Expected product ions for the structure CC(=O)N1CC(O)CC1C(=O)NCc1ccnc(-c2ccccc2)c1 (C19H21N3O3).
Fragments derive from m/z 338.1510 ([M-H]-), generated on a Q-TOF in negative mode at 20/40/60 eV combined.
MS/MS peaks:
'338.1513' '0.23' "C19H20N3O3-", '296.1405' '1.00' "C17H18N3O2-", '278.1315' '0.04' "C17H16N3O-", '252.1137' '0.03' "C15H14N3O-", '239.1191' '0.08' "C15H15N2O-", '209.0727' '0.03' "C13H9N2O-", '183.0927' '0.02' "C12H11N2-", '154.0664' '0.14' "C11H8N-"
